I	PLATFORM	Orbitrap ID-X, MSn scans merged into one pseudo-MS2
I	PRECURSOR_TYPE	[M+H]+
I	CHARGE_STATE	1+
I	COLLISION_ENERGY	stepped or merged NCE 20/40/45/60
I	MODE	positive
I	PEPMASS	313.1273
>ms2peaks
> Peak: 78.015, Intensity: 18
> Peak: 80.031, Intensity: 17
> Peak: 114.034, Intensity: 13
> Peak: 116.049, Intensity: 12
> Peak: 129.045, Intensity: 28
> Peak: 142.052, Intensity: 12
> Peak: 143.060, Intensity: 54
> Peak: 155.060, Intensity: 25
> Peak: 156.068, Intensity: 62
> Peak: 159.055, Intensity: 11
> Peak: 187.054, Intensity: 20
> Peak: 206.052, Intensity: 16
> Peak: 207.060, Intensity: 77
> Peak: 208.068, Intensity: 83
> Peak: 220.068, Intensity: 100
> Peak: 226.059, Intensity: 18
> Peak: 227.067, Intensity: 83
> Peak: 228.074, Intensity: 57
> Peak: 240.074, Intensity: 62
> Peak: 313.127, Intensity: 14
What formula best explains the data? C14H15F3N4O. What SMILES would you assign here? CCNC(=O)CN(C)c1nc(C(F)(F)F)nc2ccccc12.
